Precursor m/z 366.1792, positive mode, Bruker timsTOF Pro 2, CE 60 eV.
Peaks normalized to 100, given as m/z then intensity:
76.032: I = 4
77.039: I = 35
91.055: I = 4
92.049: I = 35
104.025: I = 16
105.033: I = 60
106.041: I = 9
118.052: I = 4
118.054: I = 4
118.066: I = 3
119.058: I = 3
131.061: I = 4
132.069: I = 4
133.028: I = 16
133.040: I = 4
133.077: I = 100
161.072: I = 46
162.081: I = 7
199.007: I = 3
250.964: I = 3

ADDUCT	[M+Na]+
NEUTRAL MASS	343.1896
PRECURSOR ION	C19H25N3NaO3+
DIAGNOSTIC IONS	91.055 = benzyl/tropylium, 77.039 = phenyl
FORMULA	C19H25N3O3
NAME	N-(5-methyl-2,3-dihydro-1-benzofuran-3-yl)-4-(2-oxopyrrolidin-1-yl)piperidine-1-carboxamide
SMILES	Cc1ccc2c(c1)C(NC(=O)N1CCC(N3CCCC3=O)CC1)CO2
